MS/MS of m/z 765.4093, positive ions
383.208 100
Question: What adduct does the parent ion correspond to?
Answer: [2M+H]+
Question: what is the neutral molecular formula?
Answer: C21H26N4O3
Question: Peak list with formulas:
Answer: 383.208 C21H27N4O3+
Question: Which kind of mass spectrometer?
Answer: Bruker timsTOF Pro 2
Question: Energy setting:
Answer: 40 eV
Question: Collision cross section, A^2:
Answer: 265.8
